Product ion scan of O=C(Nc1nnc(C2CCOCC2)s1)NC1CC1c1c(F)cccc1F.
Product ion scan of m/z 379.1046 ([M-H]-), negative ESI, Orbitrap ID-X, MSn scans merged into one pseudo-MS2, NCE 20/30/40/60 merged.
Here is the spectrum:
**30-100%** 57.975,72.986,184.054
**5-30%** 41.014 [CHN2-],41.998 [CNO-],379.103 [C17H17F2N4O2S-]
**0-5%** 40.006 [CN2-],45.975,93.045,148.056 [C9H7FN-]
